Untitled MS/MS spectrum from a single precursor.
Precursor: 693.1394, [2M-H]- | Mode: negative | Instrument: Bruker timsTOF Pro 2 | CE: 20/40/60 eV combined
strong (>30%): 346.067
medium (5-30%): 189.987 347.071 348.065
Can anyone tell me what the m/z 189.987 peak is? C7H3ClF2NO-
Suggest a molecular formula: C15H16ClF2NO4
Connectivity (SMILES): Clc1c(F)ccc(C(=O)NCC(C(=O)O)C2CCOCC2)c1F
Chemical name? 3-[(3-chloro-2,4-difluorophenyl)formamido]-2-(oxan-4-yl)propanoic acid
